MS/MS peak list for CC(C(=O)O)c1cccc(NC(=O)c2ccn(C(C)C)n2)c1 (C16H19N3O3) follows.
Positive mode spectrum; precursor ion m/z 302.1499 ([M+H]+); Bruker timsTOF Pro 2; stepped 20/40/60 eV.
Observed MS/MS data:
high, over 30%: m/z 95.024 [C4H3N2O+], 137.071 [C7H9N2O+]
mid, 5 to 30%: m/z 81.033, 120.081 [C8H10N+], 214.097 [C12H12N3O+], 256.145 [C15H18N3O+]
low, up to 5%: m/z 155.081, 302.150 [C16H20N3O3+]
CCS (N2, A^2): 251.2
